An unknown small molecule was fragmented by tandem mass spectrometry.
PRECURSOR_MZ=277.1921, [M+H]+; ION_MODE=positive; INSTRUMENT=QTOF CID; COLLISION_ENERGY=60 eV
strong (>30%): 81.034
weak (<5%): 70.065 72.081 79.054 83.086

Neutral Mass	276.1838
Precursor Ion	C16H25N2O2+
Fragments	81.034 C5H5O+
Formula	C16H24N2O2
Rdbe	6
Groups	urea; furan
Smiles	O=C(NCc1ccoc1)N(CC1CC1)C1CCCCC1
